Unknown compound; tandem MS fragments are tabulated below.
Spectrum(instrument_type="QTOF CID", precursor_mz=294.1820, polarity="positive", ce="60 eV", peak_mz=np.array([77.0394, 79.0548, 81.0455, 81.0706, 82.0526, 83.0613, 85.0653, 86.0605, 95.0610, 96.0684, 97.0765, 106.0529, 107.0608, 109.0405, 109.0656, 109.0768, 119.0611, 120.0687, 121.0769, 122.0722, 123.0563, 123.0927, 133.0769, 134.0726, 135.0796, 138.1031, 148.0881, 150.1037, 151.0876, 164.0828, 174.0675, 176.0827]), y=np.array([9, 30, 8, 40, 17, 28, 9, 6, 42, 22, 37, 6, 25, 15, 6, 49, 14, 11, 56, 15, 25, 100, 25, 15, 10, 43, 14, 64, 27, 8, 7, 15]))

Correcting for [M+H]+, the parent compound comes out at 294.1820 - 1.0073 = 293.1747 Da.
For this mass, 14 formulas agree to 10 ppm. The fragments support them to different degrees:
C15H23N3O3 +2.7 ppm, 99%
C13H20FN7 -5.8 ppm, 87%
C9H24N7O2P +6.2 ppm, 58%
C8H20FN9O2 +7.9 ppm, 61%
Alternative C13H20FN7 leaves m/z 151.0876 unexplained; C15H23N3O3 annotates it as C8H11N2O+.
Taking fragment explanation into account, C15H23N3O3 ranks highest (+2.7 ppm; RDBE 6).
Fragment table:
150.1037 C8H12N3+, loss of C7H12O3
138.1031 C7H12N3+, loss of C8H12O3
123.0927 C7H11N2+, loss of C8H13NO3
121.0769 C7H9N2+, loss of C8H15NO3
109.0768 C6H9N2+, loss of C9H15NO3
95.0610 C5H7N2+, loss of C10H17NO3
81.0706 C6H9+, loss of C9H15N3O3
Give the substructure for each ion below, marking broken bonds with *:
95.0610 *C(*)c1nccn1C
81.0706 *CC1(*)CCCC1
Note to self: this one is C(=O)(CC1(O)CCCC1)NC1CCOC1c1nccn1C, C15H23N3O3.
